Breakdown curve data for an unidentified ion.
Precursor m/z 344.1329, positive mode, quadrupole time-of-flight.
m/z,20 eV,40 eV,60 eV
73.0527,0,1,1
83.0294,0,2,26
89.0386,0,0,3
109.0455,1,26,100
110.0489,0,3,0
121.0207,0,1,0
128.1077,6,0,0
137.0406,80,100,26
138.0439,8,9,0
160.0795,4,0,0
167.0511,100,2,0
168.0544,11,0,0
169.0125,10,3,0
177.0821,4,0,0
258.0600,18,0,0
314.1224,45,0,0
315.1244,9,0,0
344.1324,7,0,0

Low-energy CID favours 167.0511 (C9H8FO2+), whereas high-energy CID favours 109.0455 (C7H6F+).
ADDUCT	[M+H]+
FORMULA	C16H22FNO4S
SMILES	CC(C(=O)NC(C)(C)C)S(=O)Cc1cc(F)cc2c1OCOC2
